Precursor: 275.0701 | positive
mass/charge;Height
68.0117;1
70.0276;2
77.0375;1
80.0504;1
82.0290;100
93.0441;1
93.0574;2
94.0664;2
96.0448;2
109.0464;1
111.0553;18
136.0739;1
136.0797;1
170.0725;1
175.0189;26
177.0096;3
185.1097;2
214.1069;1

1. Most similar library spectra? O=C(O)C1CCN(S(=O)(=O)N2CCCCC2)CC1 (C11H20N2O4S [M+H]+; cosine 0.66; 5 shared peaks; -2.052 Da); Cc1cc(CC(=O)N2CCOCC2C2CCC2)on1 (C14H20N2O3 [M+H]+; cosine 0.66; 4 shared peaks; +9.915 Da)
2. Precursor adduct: [M+H]+
3. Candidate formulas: C10H14N2O5S (+1.8 ppm), C13H10F4O2 (+4.1 ppm), C12H16Cl2N2O (-4.2 ppm); 47 CHNOPSFCl formulas within 10 ppm
4. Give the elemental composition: C10H14N2O5S
5. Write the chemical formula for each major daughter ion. 175.0189 C5H7N2O3S+, 82.0290 C4H4NO+
6. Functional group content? carboxylic acid; sulfonamide
7. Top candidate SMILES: O=C(O)CN(C1CCC1)S(=O)(=O)Cc1ccon1
8. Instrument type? Bruker timsTOF Pro 2
9. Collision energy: 40 eV
10. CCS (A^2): 153.7
